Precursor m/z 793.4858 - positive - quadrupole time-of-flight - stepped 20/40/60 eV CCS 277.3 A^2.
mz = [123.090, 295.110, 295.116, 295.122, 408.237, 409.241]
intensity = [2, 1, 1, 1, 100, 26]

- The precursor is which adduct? [2M+Na]+
- Composition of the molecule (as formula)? C21H31N5O2
- Output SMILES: CCC(C(=O)N1CC(OC)CC1c1nc(-c2cccnc2)c[nH]1)N(CC)CC
